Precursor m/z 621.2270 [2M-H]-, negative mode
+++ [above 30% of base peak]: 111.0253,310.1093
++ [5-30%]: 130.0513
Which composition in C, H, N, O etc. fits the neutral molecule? C15H18FNO5. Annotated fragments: 310.1093 C15H17FNO5-; 130.0513 C5H8NO3-; 111.0253 C6H4FO-. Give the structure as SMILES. O=C(O)C1COCCN1C(=O)CCCOc1ccccc1F. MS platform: Bruker timsTOF Pro 2. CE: stepped 20/40/60 eV. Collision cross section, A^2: 236.7.
